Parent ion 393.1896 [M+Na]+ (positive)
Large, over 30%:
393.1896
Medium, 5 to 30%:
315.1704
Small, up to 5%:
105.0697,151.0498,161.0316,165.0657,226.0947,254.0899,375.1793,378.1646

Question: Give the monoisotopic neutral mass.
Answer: 370.2005
Question: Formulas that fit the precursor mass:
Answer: C20H26N4O3 (-0.3 ppm), C20H34O2S2 (+1.0 ppm), C14H27N8O2P (+2.5 ppm), C14H32Cl2N6O (-2.9 ppm); 27 CHNOPSFCl formulas within 5 ppm
Question: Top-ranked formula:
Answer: C20H26N4O3
Question: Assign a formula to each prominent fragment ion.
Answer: 254.0899 C12H13N3NaO2+, 161.0316 C6H6N2NaO2+
Question: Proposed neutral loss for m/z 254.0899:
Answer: C8H13NO
Question: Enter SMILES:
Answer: Cc1c(NC(=O)CNC(=O)C2CCCCC2)c(=O)n(-c2ccccc2)n1C
Question: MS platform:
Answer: Orbitrap ID-X
Question: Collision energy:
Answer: NCE 20/45/60 merged
